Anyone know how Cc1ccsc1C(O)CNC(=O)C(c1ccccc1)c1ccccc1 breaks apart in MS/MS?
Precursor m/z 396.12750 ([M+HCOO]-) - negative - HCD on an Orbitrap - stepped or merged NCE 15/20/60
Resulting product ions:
41.99802[4] CNO-
44.99766[81]
84.00853[3] C3H2NO2-
97.01120[5] C5H5S-
154.03237[2] C7H8NOS-
165.07019[3] C13H9-
167.08581[100] C13H11-
182.02725[70] C8H8NO2S-
252.10211[14] C16H14NO2-
350.12091[83] C21H20NO2S-
